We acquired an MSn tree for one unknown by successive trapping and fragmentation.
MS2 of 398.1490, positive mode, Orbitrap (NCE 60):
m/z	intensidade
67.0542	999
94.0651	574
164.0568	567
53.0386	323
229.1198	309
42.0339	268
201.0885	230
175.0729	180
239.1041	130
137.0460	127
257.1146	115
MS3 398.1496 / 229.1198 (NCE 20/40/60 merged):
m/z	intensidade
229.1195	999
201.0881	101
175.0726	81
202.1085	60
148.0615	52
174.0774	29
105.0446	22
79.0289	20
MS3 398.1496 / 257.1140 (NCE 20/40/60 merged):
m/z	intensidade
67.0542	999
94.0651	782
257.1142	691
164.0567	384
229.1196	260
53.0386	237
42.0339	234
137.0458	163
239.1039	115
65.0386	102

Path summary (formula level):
C19H21ClN7O+, minus C8H8ClNO gives C11H13N6+
C19H21ClN7O+, minus C7H8ClN gives C12H13N6O+
1. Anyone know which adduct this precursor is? [M+H]+
2. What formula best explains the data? C19H20ClN7O
3. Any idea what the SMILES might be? n1nc(-n2cncn2)ccc1N1CCCC(C(=O)Nc2ccc(C)cc2Cl)C1
